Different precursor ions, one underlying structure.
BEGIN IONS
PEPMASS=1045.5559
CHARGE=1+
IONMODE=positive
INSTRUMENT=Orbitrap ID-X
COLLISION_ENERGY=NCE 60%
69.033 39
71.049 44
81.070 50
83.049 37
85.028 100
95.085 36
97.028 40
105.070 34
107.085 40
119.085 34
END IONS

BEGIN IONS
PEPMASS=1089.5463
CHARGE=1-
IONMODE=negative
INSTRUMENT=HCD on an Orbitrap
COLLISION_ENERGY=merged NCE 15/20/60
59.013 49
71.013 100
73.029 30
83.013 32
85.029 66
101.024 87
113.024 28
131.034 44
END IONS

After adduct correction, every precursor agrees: 1044.5486 from 1045.5559 as [M+H]+; 1044.5481 from 1089.5463 as [M+HCOO]-.
Neutral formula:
C52H84O21
Formula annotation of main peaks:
from the [M+HCOO]- precursor, 131.034 C5H7O4-; 101.024 C4H5O3-; 85.029 C4H5O2-; 71.013 C3H3O2-; 59.013 C2H3O2-
Any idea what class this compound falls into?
Lipids and lipid-like molecules > Prenol lipids
What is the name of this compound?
Jujuboside B
What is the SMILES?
CC(C)=CC1CC(C)(O)C2C3CCC4C5(C)CCC(OC6OCC(O)C(OC7OC(CO)C(O)C(O)C7OC7OCC(O)C(O)C7O)C6OC6OC(C)C(O)C(O)C6O)C(C)(C)C5CCC4(C)C34COC2(C4)O1
